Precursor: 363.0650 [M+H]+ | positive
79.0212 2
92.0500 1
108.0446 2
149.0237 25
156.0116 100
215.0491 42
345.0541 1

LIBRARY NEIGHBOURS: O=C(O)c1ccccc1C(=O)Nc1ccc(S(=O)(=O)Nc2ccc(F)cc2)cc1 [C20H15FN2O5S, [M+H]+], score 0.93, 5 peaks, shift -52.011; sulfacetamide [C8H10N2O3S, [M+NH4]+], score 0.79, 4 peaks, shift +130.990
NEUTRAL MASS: 362.0573
FORMULA: C16H14N2O6S
FRAGMENTS: 156.0116 C6H6NO2S+, 149.0237 C8H5O3+
CLASS: Benzene and substituted derivatives / Anilides
SMILES: CC(=O)NS(=O)(=O)c1ccc(NC(=O)c2ccccc2C(=O)O)cc1
NAME: Phthalylsulfacetamide
INSTRUMENT: Orbitrap ID-X
COLLISION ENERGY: 15% (normalized)
